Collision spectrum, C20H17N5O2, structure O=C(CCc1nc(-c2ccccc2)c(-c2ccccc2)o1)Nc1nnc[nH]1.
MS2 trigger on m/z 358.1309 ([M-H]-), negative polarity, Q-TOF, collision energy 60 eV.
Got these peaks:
83.037/999 [C2H3N4-],
102.035/25,
109.017/87 [C3HN4O-],
117.036/29,
220.077/104 [C15H10NO-]
